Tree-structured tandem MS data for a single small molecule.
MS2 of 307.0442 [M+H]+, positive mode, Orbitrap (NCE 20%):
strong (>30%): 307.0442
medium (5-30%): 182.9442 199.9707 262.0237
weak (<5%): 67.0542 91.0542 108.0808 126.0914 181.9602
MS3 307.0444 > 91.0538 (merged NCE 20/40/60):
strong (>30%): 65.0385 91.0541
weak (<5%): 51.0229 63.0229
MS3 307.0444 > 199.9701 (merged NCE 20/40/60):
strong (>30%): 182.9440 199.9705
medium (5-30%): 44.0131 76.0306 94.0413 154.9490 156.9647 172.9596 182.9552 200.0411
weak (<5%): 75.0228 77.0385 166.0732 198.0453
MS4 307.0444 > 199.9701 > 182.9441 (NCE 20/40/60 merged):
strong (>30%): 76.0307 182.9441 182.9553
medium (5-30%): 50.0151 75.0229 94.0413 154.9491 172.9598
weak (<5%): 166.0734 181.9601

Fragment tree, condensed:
C14H16BrN2O+ -(C7H9BrN2O)-> C7H7+
C14H16BrN2O+ -(C7H9N)-> C7H7BrNO+ -(H3N)-> C7H4BrO+
Neutral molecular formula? C14H15BrN2O
Which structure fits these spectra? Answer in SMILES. O=C(NN=C1CC2CCC1C2)c1ccccc1Br
